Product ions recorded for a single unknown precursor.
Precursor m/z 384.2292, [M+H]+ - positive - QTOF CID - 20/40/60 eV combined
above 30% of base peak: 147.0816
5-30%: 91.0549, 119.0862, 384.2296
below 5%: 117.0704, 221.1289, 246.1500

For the [M+H]+ case the neutral comes to 384.2292 - 1.0073 = 383.2219 Da.
46 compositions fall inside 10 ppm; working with C22H29N3O3 (+2.7 ppm; RDBE 10).
Interpretation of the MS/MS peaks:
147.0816 C10H11O+, loss of C12H19N3O2
119.0862 C9H11+, loss of C13H19N3O3
91.0549 C7H7+, loss of C15H23N3O3; benzyl/tropylium
Fragment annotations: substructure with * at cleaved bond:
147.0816 *C(=O)c1ccc(CCC)cc1
119.0862 *c1ccc(CCC)cc1
91.0549 *Cc1ccc(*)cc1
Formula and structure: C22H29N3O3; CCCc1ccc(C(=O)NC2(c3nc(C4CCCC4)no3)CCOCC2)cc1
